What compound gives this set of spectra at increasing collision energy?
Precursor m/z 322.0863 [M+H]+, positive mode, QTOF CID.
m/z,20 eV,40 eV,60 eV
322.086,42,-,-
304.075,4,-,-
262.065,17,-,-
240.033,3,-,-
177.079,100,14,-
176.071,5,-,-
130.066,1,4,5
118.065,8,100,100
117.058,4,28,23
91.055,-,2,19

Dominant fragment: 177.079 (C10H11NO2+) at low energy, 118.065 (C8H8N+) at high energy.
Q: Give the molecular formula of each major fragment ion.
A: 262.065 C12H12N3O2S+; 177.079 C10H11NO2+; 118.065 C8H8N+; 117.058 C8H7N+; 91.055 C7H7+
Q: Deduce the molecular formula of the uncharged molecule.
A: C14H15N3O4S
Q: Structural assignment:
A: Cc1ncc(S(=O)(=O)N2CC(CC(=O)O)c3ccccc32)[nH]1
